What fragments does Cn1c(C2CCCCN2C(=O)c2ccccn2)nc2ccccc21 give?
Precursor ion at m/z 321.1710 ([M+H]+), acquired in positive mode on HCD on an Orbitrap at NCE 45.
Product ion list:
intense: m/z 96.0442 [C5H6NO+], 124.0391, 175.0865 [C10H11N2O+], 189.1021 [C11H13N2O+], 199.1228 [C13H15N2+]
moderate: m/z 133.0758 [C8H9N2+], 147.0915 [C9H11N2+], 157.0759 [C10H9N2+], 171.0916 [C11H11N2+], 242.1287 [C14H16N3O+], 252.1130, 303.1603 [C19H19N4+], 321.1706 [C19H21N4O+]
faint: m/z 106.0287 [C6H4NO+], 145.0758 [C9H9N2+], 238.0972
